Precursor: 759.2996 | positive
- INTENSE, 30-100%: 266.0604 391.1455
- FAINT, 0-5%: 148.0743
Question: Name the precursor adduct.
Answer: [2M+Na]+
Question: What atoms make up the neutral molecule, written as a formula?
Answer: C18H22F2N2O4
Question: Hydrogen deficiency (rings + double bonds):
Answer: 8
Question: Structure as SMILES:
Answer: CC(=O)NC(CC(=O)N(CC(C)C(=O)O)C1CC1)c1c(F)cccc1F
Question: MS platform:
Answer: Bruker timsTOF Pro 2
Question: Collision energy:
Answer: 60 eV
Question: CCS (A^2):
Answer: 264.5
